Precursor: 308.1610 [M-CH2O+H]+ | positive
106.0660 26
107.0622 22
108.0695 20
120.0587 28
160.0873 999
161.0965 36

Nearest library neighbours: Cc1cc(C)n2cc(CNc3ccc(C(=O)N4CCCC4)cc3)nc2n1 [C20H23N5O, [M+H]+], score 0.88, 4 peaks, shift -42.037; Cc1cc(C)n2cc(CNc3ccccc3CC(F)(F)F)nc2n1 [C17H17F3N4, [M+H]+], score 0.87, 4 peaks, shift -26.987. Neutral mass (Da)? 337.1651. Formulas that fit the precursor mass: C16H23N3O5 (+1.5 ppm), C13H24FN3O6 (-1.9 ppm), C14H25F2N3O2S (+2.2 ppm), C17H19N7O (-2.4 ppm), C12H19N9O3 (+9.5 ppm); 36 CHNOPSFCl formulas within 10 ppm. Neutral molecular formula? C17H19N7O. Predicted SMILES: Cc1nc(NC2CC(=O)N(C)C2c2cccnc2)c2cnn(C)c2n1. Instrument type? Bruker timsTOF Pro 2. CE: 20/40/60 eV combined. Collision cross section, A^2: 165.6.
